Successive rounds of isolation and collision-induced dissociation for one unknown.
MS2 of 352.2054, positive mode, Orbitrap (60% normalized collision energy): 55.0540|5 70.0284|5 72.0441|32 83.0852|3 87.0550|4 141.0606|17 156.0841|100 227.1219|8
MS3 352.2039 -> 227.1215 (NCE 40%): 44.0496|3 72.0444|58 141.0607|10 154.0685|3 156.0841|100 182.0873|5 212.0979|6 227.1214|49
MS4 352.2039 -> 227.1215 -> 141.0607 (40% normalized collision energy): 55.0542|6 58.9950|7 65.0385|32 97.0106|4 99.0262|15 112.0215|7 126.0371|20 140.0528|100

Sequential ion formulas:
C18H30N3O2S+ -(C7H11NO)-> C11H19N2OS+ -(C4H8NO)-> C7H11NS+
adduct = [M+H]+
formula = C18H29N3O2S
smiles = CC(C)(C)c1csc(C2CN(C(=O)NC3CCCCC3)CCO2)n1
